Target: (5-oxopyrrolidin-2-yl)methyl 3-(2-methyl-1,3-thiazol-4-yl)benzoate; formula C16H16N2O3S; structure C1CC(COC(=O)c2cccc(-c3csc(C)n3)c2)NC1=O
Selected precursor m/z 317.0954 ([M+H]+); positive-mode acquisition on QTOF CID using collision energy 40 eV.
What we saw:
70.065 | 3 C4H8N+
98.061 | 10 C5H8NO+
133.011 | 3
135.026 | 3
174.038 | 100 C10H8NS+
176.033 | 5
176.052 | 3 C10H10NS+
202.033 | 92 C11H8NOS+
204.029 | 6
220.043 | 29 C11H10NO2S+
222.041 | 2
Collision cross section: 166.5
